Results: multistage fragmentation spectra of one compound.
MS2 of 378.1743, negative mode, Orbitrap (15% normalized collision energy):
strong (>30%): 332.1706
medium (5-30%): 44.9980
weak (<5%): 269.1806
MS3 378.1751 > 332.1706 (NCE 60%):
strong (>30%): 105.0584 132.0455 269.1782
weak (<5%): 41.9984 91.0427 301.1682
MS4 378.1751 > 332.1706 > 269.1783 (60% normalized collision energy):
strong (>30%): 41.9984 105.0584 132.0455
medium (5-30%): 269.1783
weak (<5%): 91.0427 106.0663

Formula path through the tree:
C20H28NO4S- -(CH2O2)-> C19H26NO2S- -(CH3OS)-> C18H23NO-
1. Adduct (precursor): [M+HCOO]-
2. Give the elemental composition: C19H27NO2S
3. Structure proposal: N(C(=O)C1CCC2CCCCC2C1)c1cccc(C[S+](C)[O-])c1
4. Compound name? N-[3-(methanesulfinylmethyl)phenyl]-decahydronaphthalene-2-carboxamide
